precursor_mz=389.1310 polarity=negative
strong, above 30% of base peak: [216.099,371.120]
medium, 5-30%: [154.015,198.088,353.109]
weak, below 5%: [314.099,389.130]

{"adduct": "[M-H]-", "formula": "C14H22N4O9", "smiles": "O=C(O)CCC(NC(=O)C(C)N)C(=O)NC(CC(=O)O)C(=O)NCC(=O)O", "name": "Epitalon", "instrument": "Orbitrap ID-X", "collision_energy": "20% (normalized)"}
